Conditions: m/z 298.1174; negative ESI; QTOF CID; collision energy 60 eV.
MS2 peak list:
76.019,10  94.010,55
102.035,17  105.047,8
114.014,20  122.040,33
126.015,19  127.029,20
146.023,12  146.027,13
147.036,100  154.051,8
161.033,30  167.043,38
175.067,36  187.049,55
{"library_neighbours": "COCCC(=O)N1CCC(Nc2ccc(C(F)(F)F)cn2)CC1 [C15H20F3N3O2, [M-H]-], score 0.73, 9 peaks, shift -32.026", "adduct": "[M-H]-", "neutral_mass": "299.1245", "candidate_formulas": "C9H22N3O6P (+0.2 ppm), C10H22ClN3O5 (-0.4 ppm), C14H16F3N3O (+0.4 ppm); 30 CHNOPSFCl formulas within 10 ppm", "formula": "C14H16F3N3O", "fragments": "187.049 C8H6F3N2-, 175.067 C10H8FN2-, 167.043 C8H5F2N2-, 161.033 C6H4F3N2-, 147.036 C8H4FN2-, 146.027 C8H3FN2-, 126.015 C6H2F2N-, 102.035 C7H4N-", "groups": "amide, pyridine, pyrrolidine, trifluoromethyl", "smiles": "O=C(NC1CC1)C1CCCN1c1ccc(C(F)(F)F)cn1"}
